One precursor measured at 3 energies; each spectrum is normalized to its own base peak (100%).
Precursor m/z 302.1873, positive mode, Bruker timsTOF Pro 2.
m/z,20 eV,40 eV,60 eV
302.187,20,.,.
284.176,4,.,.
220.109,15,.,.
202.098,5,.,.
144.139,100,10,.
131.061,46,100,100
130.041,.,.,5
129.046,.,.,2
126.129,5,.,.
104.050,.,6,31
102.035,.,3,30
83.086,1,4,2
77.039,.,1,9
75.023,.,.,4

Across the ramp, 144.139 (C8H18NO+) is the base peak at the low end and 131.061 (C8H7N2+) at the high end.
- State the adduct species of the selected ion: [M+H]+
- Based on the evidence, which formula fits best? C17H23N3O2
- Which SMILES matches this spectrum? CC1CCC(N(CCO)C(=O)CNc2ccc(C#N)cc2)C1
